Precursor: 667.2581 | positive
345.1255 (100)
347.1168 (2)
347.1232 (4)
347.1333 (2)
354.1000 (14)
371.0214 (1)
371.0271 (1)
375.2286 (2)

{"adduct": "[2M+Na]+", "formula": "C16H22N2O3S", "instrument": "Bruker timsTOF Pro 2", "collision_energy": "20 eV", "ccs": "254.2"}
